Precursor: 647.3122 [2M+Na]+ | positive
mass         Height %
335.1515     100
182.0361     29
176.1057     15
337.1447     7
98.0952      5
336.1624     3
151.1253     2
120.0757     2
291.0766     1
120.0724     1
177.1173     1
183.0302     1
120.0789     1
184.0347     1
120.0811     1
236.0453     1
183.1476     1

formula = C14H24N4O2S
fragments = 335.1515 C14H24N4NaO2S+; 182.0361 C5H9N3NaOS+; 176.1057 C9H15NNaO+; 98.0952 C6H12N+
rdbe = 5
groups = amide; methoxy; thioether
smiles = COCCn1cnnc1SC(C)C(=O)N1CCCCCC1
instrument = Bruker timsTOF Pro 2
collision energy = 60 eV
ccs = 251.3
